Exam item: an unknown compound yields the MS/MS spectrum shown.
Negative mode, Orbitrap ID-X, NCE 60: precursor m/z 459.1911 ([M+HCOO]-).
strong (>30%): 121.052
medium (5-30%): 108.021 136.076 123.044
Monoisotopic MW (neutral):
414.1943
Which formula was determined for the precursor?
C27H27N2O5-
Dominant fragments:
136.076 C8H10NO-; 123.044 C7H7O2-; 108.021 C6H4O2-
Determine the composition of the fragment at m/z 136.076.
C8H10NO-
State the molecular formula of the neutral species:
C26H26N2O3
RDBE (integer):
15
Give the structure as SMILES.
COc1ccc(OCC(=O)N(C)C(c2ccc(C)cc2)c2c[nH]c3ccccc23)cc1
